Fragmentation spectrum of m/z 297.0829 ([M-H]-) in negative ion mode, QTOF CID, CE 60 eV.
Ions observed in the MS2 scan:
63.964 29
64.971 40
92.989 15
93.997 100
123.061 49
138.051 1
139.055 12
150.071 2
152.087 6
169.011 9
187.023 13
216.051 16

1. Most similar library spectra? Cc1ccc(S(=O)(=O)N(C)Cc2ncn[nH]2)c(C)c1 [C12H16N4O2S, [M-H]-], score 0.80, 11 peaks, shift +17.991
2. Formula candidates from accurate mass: C12H15FN4O2S (+0.7 ppm), C9H16F2N4O3S (-3.2 ppm), C7H10F4N8O (-4.0 ppm), C10H20FN2O3PS (-4.9 ppm); 45 CHNOPSFCl formulas within 10 ppm
3. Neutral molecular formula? C12H15FN4O2S
4. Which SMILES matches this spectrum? Cc1cc(S(=O)(=O)N(C)Cc2nnc[nH]2)cc(C)c1F
